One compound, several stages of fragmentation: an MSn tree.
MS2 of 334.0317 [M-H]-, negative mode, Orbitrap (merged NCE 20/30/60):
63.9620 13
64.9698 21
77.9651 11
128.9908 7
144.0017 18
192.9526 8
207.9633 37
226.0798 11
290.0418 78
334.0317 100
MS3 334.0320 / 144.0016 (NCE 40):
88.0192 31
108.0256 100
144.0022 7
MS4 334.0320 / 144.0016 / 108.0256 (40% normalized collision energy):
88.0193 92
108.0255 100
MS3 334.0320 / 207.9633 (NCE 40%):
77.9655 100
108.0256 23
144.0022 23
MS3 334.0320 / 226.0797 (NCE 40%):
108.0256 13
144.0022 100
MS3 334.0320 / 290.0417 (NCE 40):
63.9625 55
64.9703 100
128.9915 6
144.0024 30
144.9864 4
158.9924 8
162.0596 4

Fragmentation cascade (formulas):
C13H14ClFNO4S-, minus CO2 gives C12H14ClFNO2S-
Q: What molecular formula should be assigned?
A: C13H15ClFNO4S
Q: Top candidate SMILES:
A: O=C(O)CCC1CCCN1S(=O)(=O)c1cc(F)ccc1Cl
